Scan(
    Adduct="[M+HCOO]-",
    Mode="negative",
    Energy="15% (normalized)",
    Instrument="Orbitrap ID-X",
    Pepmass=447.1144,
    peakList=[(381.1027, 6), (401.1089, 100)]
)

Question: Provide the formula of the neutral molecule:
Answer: C19H19FN4O3S
Question: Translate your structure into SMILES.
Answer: O=S(=O)(NC)c1cccc(C(C)NC(=O)c2cn[nH]c2-c2ccccc2F)c1
